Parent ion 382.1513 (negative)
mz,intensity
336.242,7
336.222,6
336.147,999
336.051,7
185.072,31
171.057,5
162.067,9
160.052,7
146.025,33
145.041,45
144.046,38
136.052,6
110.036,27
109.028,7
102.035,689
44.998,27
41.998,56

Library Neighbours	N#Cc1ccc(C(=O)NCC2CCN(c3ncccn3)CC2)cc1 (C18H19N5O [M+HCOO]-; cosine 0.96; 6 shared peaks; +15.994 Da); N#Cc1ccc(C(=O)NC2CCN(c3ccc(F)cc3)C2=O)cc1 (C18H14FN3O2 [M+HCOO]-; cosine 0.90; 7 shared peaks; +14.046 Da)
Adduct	[M+HCOO]-
Formula	C18H19N5O2
Fragments	336.147 C18H18N5O2-; 185.072 C11H9N2O-; 145.041 C8H5N2O-; 144.046 C9H6NO-; 102.035 C7H4N-; 41.998 CNO-
Diagnostic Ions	41.998 = cyanate
Smiles	CCOc1nccnc1N1CCC(NC(=O)c2ccc(C#N)cc2)C1
Name	4-CYANO-N-[1-(3-ETHOXYPYRAZIN-2-YL)PYRROLIDIN-3-YL]BENZAMIDE
Instrument	Orbitrap ID-X
Collision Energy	merged NCE 15/20/60
